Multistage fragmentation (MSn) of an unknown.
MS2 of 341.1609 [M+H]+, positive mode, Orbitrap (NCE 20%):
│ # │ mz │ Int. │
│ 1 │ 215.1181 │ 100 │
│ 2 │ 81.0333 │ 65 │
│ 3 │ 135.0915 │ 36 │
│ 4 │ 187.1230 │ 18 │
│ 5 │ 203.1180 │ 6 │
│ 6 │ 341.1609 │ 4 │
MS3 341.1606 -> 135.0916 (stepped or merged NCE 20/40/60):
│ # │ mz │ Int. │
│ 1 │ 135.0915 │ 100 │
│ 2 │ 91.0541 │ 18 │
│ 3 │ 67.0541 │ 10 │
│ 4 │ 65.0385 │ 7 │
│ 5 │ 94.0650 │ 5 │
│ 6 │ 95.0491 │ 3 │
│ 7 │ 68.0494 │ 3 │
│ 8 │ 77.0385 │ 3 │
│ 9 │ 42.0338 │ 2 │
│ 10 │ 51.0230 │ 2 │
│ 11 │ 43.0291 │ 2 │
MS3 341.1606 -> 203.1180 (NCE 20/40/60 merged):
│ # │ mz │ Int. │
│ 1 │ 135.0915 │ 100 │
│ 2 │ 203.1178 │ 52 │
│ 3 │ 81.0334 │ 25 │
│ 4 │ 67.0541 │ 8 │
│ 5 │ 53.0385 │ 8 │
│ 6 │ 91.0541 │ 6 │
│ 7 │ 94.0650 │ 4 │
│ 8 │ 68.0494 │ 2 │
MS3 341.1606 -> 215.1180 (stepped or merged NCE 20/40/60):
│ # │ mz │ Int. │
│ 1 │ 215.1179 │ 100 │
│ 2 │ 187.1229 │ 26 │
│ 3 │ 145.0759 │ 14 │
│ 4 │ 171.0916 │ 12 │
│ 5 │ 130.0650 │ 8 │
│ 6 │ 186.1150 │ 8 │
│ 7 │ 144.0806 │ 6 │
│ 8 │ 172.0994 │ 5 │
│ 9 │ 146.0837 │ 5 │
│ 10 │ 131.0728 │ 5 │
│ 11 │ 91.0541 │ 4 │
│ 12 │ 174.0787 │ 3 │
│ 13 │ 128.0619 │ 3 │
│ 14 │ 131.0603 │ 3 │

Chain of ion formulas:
C18H21N4O3+ -(C10H10N2O3)-> C8H11N2+
C18H21N4O3+ -(C5H6N2O2)-> C13H15N2O+
1. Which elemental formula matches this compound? C18H20N4O3
2. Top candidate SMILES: Cc1cc(C(=O)N(Cc2cc(C3CC3)n(C)n2)Cc2ccco2)no1
